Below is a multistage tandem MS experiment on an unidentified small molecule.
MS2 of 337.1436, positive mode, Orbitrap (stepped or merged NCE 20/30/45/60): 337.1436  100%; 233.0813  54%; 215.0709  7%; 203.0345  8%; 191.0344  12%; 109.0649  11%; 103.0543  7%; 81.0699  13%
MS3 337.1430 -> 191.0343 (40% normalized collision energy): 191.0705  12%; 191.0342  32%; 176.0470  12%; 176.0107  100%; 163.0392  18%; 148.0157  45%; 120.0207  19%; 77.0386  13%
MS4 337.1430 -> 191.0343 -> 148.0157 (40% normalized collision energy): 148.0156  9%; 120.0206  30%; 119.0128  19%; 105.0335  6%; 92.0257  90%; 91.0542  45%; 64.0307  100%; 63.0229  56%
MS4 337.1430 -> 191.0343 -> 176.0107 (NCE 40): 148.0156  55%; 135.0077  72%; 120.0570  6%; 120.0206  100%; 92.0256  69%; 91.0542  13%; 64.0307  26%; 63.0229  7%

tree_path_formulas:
C21H21O4+ -(C11H14)-> C10H7O4+ -(C2H3O)-> C8H4O3+
C21H21O4+ -(C11H14)-> C10H7O4+ -(CH3)-> C9H4O4+
{"adduct": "[M+H]+", "formula": "C21H20O4", "class": "Pyranoflavonoids", "smiles": "COc1cc2c(c3c1C(=O)CC(c1ccccc1)O3)C1C(O2)C1(C)C"}
